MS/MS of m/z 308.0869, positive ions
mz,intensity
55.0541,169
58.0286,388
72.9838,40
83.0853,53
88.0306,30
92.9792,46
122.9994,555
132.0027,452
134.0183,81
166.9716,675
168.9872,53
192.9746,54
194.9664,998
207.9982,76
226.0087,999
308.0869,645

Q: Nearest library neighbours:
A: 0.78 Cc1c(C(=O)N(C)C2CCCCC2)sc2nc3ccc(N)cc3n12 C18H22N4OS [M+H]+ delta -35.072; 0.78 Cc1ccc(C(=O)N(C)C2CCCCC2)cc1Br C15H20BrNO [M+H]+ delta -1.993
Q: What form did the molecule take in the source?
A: [M+H]+
Q: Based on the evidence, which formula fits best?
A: C16H18ClNOS
Q: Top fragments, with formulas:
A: 226.0087 C10H9ClNOS+; 207.9982 C10H7ClNS+; 194.9664 C9H4ClOS+; 166.9716 C8H4ClS+; 134.0183 C8H6S+; 132.0027 C8H4S+; 58.0286 C2H4NO+; 55.0541 C4H7+
Q: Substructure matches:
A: amide; benzene ring; thiophene; aryl chloride
Q: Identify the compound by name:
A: 3-chloro-N-cyclohexyl-N-methyl-1-benzothiophene-2-carboxamide
Q: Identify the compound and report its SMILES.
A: c1ccc2c(Cl)c(C(=O)N(C)C3CCCCC3)sc2c1
Q: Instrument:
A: Orbitrap ID-X, MSn scans merged into one pseudo-MS2
Q: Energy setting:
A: NCE 20/30/40/60 merged
